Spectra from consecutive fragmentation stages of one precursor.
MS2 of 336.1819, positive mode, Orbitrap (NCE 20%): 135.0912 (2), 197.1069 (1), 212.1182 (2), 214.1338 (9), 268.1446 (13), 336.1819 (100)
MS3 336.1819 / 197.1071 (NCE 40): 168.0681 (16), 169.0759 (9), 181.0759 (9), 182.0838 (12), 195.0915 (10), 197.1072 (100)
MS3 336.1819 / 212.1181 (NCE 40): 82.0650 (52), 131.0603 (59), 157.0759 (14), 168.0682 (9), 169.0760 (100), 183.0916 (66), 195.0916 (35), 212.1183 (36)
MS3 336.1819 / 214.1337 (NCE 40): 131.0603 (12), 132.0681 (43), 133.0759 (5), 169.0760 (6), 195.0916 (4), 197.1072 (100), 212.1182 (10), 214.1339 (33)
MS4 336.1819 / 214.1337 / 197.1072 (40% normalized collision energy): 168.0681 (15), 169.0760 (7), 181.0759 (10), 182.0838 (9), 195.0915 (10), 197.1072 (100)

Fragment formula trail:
C19H22N5O+, minus C6H9N3O gives C13H13N2+
C19H22N5O+, minus C6H8N2O gives C13H14N3+
C19H22N5O+, minus C6H6N2O gives C13H16N3+, minus H3N gives C13H13N2+
Which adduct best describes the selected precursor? [M+H]+
Composition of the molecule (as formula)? C19H21N5O
Structure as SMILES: CC(C(=O)N1CCC(c2ccc3cccnc3n2)CC1)n1cccn1
